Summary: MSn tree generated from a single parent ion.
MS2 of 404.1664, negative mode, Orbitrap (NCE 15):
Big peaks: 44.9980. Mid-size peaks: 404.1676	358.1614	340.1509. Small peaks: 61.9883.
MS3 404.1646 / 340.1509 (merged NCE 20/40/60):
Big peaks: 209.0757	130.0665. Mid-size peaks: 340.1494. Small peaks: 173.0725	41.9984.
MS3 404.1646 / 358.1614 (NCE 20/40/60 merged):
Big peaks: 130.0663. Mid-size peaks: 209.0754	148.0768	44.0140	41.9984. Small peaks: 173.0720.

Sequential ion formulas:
C20H26N3O4S-, minus CH4O3 gives C19H22N3OS-
C20H26N3O4S-, minus CH2O2 gives C19H24N3O2S-
Adduct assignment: [M+HCOO]-
Deduce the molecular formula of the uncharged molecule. C19H25N3O2S
Which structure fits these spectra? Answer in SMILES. CC(C)(C)c1nc(CCNC(=O)NC2c3ccccc3CC2O)cs1
